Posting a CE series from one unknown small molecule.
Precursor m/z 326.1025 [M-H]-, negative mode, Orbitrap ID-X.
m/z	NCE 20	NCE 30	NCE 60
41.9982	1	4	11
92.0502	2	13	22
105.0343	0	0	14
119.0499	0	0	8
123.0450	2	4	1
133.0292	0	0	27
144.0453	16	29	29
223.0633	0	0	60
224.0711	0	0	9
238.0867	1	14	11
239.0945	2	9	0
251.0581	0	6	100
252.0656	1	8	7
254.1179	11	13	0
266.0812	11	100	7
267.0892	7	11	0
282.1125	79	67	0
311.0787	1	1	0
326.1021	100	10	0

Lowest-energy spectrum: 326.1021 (C18H16NO5-) on top. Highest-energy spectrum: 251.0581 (C15H9NO3-) on top.
1. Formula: C18H17NO5
2. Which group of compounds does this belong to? Cinnamic acid amides
3. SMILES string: COc1ccc(C=CC(=O)Nc2ccccc2C(=O)O)cc1OC
4. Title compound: tranilast
